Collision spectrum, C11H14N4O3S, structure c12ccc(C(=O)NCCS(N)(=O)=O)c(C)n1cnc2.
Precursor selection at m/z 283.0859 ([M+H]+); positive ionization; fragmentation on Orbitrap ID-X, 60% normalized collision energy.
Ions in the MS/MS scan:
146.084 100
131.060 84 C8H7N2+
145.076 40
188.082 39 C10H10N3O+
104.049 34
159.055 33 C9H7N2O+
70.028 29 C3H4NO+
79.054 24
106.065 20
132.068 17 C8H8N2+
119.073 16
159.091 11
